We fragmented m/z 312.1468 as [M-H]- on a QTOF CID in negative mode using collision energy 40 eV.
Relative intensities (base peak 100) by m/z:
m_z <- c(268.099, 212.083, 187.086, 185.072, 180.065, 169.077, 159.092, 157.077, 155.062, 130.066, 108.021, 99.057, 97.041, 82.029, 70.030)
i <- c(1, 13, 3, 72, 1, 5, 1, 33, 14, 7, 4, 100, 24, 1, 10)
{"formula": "C16H19N5O2", "smiles": "Cc1ccc(-n2cc(NC(=O)N3CCNC(=O)C3)cn2)c(C)c1"}
